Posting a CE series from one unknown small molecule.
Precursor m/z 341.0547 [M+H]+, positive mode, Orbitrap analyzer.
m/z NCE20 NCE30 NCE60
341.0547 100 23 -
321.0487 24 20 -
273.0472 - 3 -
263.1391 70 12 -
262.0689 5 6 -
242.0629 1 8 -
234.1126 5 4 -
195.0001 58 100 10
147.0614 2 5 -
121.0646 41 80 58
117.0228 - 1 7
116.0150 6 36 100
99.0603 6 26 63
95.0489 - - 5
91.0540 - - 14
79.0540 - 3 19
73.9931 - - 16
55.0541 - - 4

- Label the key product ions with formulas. 321.0487 C10H14FN4O3S2+; 99.0603 C6H8F+; 79.0540 C6H7+
- Proposed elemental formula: C10H14F2N4O3S2
- Canonical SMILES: C1CCC(F)(F)CC1C(=O)Nc1nnc(NS(C)(=O)=O)s1
